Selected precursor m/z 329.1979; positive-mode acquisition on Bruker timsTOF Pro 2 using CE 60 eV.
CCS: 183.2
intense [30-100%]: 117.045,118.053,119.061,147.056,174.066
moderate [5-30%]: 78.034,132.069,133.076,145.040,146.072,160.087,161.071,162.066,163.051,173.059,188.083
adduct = [M+H]+
precursor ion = C18H25N4O2+
formula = C18H24N4O2
smiles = CC(C)CCC(=O)N1CCN(C(=O)c2ccc3nccn3c2)CC1
name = 1-(4-{imidazo[1,2-a]pyridine-6-carbonyl}piperazin-1-yl)-4-methylpentan-1-one
